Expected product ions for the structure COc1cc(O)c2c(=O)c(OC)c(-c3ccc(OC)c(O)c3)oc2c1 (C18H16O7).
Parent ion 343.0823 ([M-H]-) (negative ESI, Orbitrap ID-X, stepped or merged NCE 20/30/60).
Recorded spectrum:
165.020 11
182.037 3
198.032 7
210.032 3
213.056 4
214.028 5
226.027 14
241.051 5
242.022 30
254.022 26
257.046 23
269.046 18 C15H9O5-
270.017 17
285.041 17 C15H9O6-
298.012 6
299.055 4 C16H11O6-
313.035 99 C16H9O7-
328.058 84 C17H12O7-
343.082 100 C18H15O7-
